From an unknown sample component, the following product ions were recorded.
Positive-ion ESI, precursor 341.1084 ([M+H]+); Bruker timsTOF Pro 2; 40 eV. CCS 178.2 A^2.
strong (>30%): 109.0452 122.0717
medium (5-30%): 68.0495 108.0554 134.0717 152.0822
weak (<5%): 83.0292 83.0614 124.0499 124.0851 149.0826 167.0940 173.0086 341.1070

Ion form [M+H]+; neutral M computed as 341.1084 - 1.0073 = 340.1011.
90 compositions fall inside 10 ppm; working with C14H17FN4O3S (+1.7 ppm; RDBE 8).
Formulas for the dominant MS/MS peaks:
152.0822 C7H10N3O+, loss of C7H8FNO2S
134.0717 C7H8N3+, loss of C7H10FNO3S
122.0717 C6H8N3+, loss of C8H10FNO3S
109.0452 C7H6F+, loss of C7H12N4O3S; fluorobenzyl
108.0554 C5H6N3+, loss of C9H12FNO3S
Structural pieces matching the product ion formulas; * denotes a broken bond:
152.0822 *Cc1nnc(C2CCOC2)[nH]1
109.0452 *c1cccc(F)c1C
In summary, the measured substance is Cc1c(F)cccc1S(=O)(=O)NCc1nnc(C2CCOC2)[nH]1, of composition C14H17FN4O3S.
